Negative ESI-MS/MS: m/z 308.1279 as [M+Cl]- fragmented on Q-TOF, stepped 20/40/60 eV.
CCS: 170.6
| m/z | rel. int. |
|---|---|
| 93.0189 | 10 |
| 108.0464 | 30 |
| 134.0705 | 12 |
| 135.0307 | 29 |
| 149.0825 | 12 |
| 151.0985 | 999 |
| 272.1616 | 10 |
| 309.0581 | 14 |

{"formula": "C14H19N5O", "precursor_ion": "C14H19ClN5O-", "smiles": "c1nc(C2CCCCN2Cc2cnoc2C2CC2)n[nH]1"}
